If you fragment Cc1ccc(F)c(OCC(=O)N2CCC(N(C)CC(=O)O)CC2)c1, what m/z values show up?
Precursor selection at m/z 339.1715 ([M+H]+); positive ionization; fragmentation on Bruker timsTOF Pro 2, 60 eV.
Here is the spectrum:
# TALL [30-100%]
109.0451 [C7H6F+] 91.0548 [C7H7+]
# MEDIUM [5-30%]
111.0610 [C7H8F+] 82.0658 [C5H8N+] 139.0559 [C8H8FO+] 83.0296 [C5H4F+] 84.0814 [C5H10N+] 68.0501 [C4H6N+] 95.0295 [C6H4F+] 96.0813 [C6H10N+] 119.0495 [C8H7O+] 96.0369 [C6H5F+]
CCS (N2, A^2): 178.8
